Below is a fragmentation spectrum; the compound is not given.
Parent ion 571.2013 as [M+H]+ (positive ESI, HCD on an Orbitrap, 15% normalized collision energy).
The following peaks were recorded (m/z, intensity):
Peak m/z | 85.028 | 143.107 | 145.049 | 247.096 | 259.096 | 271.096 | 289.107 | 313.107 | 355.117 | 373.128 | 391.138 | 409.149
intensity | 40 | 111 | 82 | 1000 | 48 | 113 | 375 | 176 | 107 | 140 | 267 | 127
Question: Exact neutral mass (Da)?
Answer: 570.1949
Question: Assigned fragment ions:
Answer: 409.149 C20H25O9+, 391.138 C20H23O8+, 373.128 C20H21O7+, 355.117 C20H19O6+, 313.107 C18H17O5+, 289.107 C16H17O5+, 271.096 C16H15O4+, 247.096 C14H15O4+
Question: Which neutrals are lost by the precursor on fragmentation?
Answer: C6H10O5 (an anhydrohexose) to 409.149; C6H12O6 (a hexose) to 391.138
Question: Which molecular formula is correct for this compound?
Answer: C26H34O14
Question: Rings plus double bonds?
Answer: 10
Question: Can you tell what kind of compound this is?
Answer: Organic oxygen compounds > Organooxygen compounds
Question: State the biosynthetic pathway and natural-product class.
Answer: Polyketides > Naphthalenes > Naphthalenes and derivatives
Question: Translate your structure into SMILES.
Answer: c12cc(OC)cc(OC3OC(COC4OC(CO)C(O)C(O)C4O)C(O)C(O)C3O)c1c(O)c(C(C)=O)c(C)c2
Question: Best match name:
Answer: Torachrysone gentiobioside
